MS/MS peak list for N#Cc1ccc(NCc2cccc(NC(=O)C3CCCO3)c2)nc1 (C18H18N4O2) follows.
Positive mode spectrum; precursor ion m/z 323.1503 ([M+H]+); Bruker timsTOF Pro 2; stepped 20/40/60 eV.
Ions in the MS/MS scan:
79.0545,9  91.0547,15  106.0654,26  108.0812,15  130.0656,8  134.0603,12  143.0734,9  148.0759,10  158.0967,5  176.1074,100  204.1025,72  323.1506,15.
